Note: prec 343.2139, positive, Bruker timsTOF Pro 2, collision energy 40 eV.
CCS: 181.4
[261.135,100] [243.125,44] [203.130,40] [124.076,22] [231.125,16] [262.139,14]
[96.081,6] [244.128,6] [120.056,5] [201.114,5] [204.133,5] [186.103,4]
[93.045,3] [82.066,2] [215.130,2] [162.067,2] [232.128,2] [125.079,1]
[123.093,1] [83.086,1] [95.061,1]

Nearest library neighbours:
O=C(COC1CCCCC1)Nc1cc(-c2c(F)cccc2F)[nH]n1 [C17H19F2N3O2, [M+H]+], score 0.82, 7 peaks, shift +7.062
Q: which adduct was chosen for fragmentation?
[M+H]+
Which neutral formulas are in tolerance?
C14H29F3N4S (+0.4 ppm), C19H26N4O2 (+3.1 ppm), C12H23FN10O (+7.6 ppm), C12H31FN6S2 (+8.9 ppm); 32 CHNOPSFCl formulas within 10 ppm
Write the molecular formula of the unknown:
C19H26N4O2
Which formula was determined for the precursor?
C19H27N4O2+
Neutral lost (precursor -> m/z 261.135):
C6H10
Compute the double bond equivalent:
9
Key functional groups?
amide; pyridine; piperidine
Connectivity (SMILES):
C1CN(C(=O)COC2CCCCC2)CCC1c1nnc2ccccn12
Can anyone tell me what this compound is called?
2-(cyclohexyloxy)-1-(4-{[1,2,4]triazolo[4,3-a]pyridin-3-yl}piperidin-1-yl)ethan-1-one
